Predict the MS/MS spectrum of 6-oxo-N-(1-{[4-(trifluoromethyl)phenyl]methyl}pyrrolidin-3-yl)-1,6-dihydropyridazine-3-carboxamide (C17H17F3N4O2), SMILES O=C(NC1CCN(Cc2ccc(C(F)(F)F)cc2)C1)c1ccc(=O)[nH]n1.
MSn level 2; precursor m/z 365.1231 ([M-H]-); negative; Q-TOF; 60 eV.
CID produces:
{(94.0303 2.9%)[C5H4NO-] (95.0257 100.0%) (110.0250 4.2%) (136.0393 3.3%) (164.0467 29.3%)[C7H6N3O2-]}
CCS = 194.3
